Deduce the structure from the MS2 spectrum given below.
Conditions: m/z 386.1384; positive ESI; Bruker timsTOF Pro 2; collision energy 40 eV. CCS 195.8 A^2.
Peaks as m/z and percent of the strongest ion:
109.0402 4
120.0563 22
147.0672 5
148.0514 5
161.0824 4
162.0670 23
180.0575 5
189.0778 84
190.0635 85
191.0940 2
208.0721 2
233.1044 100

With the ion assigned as [M+H]+, the free molecule has mass 386.1384 - 1.0073 = 385.1311.
We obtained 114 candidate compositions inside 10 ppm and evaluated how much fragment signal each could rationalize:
C14H17F2N7O4 +0.3 ppm, 100%
C16H23N3O6S +1.0 ppm, 100%
C19H20ClN5O2 +1.5 ppm, 100%
C18H20N5O3P +1.9 ppm, 100%
C17H19N7O2S -2.5 ppm, 100%
Fragment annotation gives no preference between C19H20ClN5O2 and C14H17F2N7O4; C19H20ClN5O2 is the formula (+1.5 ppm, RDBE 12).
The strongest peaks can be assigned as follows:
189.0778 C9H9N4O+, loss of C10H12ClNO
180.0575 C10H11ClN+, loss of C9H10N4O2
162.0670 C8H8N3O+, loss of C11H13ClN2O
148.0514 C7H6N3O+, loss of C12H15ClN2O
147.0672 C7H7N4+, loss of C12H14ClNO2
120.0563 C6H6N3+, loss of C13H15ClN2O2
109.0402 C5H5N2O+, loss of C14H16ClN3O
Answer: C19H20ClN5O2, c1c(-c2nc(C(=O)N3CCNCC3c3cccc(Cl)c3)c(C)o2)cnn1C
